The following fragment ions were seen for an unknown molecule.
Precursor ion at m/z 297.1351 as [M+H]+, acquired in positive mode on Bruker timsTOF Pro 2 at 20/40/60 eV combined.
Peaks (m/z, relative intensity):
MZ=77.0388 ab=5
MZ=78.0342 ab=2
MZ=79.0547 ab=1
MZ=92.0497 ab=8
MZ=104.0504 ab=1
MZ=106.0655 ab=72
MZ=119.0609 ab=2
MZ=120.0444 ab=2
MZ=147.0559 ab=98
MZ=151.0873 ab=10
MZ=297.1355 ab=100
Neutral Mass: 296.1273
Precursor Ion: C16H17N4O2+
Formula: C16H16N4O2
Name: N-[(2-oxo-2,3-dihydro-1H-1,3-benzodiazol-5-yl)methyl]-3-(pyridin-4-yl)propanamide
Smiles: O=C(CCc1ccncc1)NCc1ccc2[nH]c(=O)[nH]c2c1
